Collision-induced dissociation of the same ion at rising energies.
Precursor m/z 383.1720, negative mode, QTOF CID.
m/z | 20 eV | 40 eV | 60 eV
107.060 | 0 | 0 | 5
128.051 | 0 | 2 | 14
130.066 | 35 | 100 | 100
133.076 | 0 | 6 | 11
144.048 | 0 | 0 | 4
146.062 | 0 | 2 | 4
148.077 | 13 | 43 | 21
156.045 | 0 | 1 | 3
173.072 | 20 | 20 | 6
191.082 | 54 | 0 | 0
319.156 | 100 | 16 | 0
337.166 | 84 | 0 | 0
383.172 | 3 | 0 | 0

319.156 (C19H19N4O-) is most intense at low collision energy but is overtaken by 130.066 (C9H8N-) at high collision energy.
1. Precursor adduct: [M+HCOO]-
2. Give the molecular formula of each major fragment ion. 337.166 C19H21N4O2-; 319.156 C19H19N4O-; 191.082 C10H11N2O2-; 173.072 C10H9N2O-; 148.077 C9H10NO-; 133.076 C8H9N2-; 130.066 C9H8N-; 128.051 C9H6N-
3. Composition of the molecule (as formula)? C19H22N4O2
4. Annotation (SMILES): O=C(NCCc1cnc(C2CC2)nc1)NC1c2ccccc2CC1O
